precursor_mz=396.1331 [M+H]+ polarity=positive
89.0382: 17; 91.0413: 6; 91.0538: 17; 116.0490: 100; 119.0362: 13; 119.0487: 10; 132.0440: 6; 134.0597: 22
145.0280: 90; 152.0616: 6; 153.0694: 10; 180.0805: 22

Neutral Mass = 395.1270
Candidate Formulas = C14H23F2N5O2S2 (-0.8 ppm), C14H18ClF4N7 (+2.5 ppm), C24H17N3O3 (-3.0 ppm), C10H27Cl2N7O3S (-3.8 ppm); 76 CHNOPSFCl formulas within 5 ppm
Formula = C24H17N3O3
Fragments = 180.0805 C13H10N+, 145.0280 C9H5O2+, 134.0597 C8H8NO+, 119.0487 C8H7O+, 119.0362 C7H5NO+, 116.0490 C8H6N+, 91.0538 C7H7+, 89.0382 C7H5+
Diagnostic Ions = 91.0538 = benzyl/tropylium
Groups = amide; nitrile; benzene ring; furan
Smiles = N#Cc1ccccc1COc1ccc(C=NNC(=O)c2cc3ccccc3o2)cc1
Instrument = Orbitrap ID-X
Collision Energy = NCE 60
